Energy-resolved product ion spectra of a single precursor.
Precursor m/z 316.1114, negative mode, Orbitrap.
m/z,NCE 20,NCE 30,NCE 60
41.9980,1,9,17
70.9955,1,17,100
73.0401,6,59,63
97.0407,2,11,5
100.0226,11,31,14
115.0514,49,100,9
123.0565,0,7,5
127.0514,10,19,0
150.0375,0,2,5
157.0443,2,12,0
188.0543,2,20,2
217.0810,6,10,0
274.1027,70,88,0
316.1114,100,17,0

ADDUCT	[M-H]-
FRAGMENTS	274.1027 C14H16N3OS-, 188.0543 C11H10NS-, 157.0443 C6H9N2OS-, 127.0514 C5H7N2O2-, 115.0514 C4H7N2O2-, 100.0226 C4H6NS-, 97.0407 C4H5N2O-, 73.0401 C2H5N2O-
FORMULA	C16H19N3O2S
SMILES	CC(=O)NCC(=O)NCc1sc(-c2ccccc2C)nc1C
